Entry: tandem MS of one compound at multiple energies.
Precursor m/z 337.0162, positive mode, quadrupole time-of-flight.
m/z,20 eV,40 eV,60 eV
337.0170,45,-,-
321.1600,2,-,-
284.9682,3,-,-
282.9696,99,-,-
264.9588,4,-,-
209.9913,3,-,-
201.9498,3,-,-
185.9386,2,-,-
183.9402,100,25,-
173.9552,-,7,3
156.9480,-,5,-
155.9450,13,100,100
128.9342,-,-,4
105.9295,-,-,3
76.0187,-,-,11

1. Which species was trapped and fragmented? [M+H]+
2. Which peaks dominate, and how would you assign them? 282.9696 C8H7BrF3N2O+; 183.9402 C6H3BrNO+; 76.0187 C5H2N+
3. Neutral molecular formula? C12H12BrF3N2O
4. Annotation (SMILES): O=C(c1ncccc1Br)N(CC1CC1)CC(F)(F)F
